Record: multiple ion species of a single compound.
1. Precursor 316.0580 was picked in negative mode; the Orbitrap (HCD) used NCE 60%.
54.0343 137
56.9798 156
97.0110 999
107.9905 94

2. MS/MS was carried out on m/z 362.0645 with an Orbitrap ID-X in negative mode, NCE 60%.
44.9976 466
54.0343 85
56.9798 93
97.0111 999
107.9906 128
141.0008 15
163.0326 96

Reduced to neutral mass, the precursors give 317.0653 from 316.0580 as [M-H]-; 317.0663 from 362.0645 as [M+HCOO]-.
Question: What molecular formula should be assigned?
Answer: C15H15N3OS2
Question: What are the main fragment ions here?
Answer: from the [M+HCOO]- precursor, 97.0111 C5H5S-
Question: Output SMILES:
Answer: Cc1csc(C(=O)NCc2cc(-c3cccs3)nn2C)c1
